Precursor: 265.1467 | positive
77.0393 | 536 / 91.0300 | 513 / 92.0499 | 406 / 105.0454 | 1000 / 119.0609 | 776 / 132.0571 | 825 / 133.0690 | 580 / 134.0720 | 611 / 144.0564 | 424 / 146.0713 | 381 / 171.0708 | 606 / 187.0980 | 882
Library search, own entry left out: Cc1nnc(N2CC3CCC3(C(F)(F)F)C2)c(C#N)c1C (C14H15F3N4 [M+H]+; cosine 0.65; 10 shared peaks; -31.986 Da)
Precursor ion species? [M+H]+
Candidate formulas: C15H21ClN2 (+0.4 ppm), C13H17FN4O (+3.0 ppm), C12H22ClFN2O (-4.0 ppm); 14 CHNOPSFCl formulas within 10 ppm
What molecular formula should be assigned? C13H17FN4O
Moieties: alcohol; nitrile; piperidine
Proposed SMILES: Cc1nnc(N2CCCC(F)(CO)C2)c(C#N)c1C
MS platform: Bruker timsTOF Pro 2
Which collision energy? 60 eV
CCS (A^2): 159.3
